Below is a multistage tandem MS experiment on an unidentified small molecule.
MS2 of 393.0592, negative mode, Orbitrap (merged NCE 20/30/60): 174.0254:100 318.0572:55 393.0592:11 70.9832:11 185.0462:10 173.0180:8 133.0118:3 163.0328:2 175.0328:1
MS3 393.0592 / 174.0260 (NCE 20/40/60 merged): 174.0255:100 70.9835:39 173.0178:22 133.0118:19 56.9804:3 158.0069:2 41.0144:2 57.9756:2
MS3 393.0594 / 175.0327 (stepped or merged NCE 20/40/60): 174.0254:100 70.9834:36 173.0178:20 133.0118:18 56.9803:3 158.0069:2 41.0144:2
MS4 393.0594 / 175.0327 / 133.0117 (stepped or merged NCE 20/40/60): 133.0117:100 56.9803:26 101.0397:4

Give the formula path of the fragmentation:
C18H13N6OS2-, minus C9H7N4OS gives C9H6N2S-
C18H13N6OS2-, minus C9H6N4OS gives C9H7N2S-, minus CH2N2 gives C8H5S-
Which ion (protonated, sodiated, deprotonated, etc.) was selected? [M-H]-
Formula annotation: C18H14N6OS2
Inferred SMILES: CSc1nnnn1-c1ccc(C(=O)Nc2nc(-c3ccccc3)cs2)cc1
Can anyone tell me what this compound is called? 4-[5-(methylsulfanyl)-1H-tetrazol-1-yl]-N-(4-phenyl-1,3-thiazol-2-yl)benzamide
